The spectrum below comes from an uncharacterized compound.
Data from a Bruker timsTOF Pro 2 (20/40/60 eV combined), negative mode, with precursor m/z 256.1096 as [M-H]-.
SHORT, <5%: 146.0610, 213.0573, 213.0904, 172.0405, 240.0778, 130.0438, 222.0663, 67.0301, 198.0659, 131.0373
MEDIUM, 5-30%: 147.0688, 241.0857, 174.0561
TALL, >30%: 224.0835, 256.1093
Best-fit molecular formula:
C14H15N3O2
Structure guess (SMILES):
COc1ccc2c(c1NC(=O)c1cc[nH]n1)CCC2
Putative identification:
N-(5-methoxy-2,3-dihydro-1H-inden-4-yl)-1H-pyrazole-3-carboxamide
